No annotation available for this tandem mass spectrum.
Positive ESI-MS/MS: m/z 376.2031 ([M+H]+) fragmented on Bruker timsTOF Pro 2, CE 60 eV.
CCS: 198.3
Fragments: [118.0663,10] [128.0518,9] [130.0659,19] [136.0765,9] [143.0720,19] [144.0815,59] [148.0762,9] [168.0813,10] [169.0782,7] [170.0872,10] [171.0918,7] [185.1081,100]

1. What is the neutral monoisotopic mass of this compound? 375.1947
2. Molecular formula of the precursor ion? C23H26N3O2+
3. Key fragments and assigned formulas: 185.1081 C12H13N2+, 168.0813 C12H10N+, 148.0762 C9H10NO+, 144.0815 C10H10N+, 143.0720 C10H9N+, 130.0659 C9H8N+, 128.0518 C9H6N+, 118.0663 C8H8N+
4. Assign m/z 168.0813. C12H10N+
5. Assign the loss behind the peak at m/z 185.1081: C11H13NO2
6. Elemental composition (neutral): C23H25N3O2
7. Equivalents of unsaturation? 13
8. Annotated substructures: amide; methoxy; benzene ring; pyrazole
9. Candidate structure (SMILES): n1(-c2ccccc2)nc(C)c(CC(=O)N2CCCc3cc(OC)ccc32)c1C
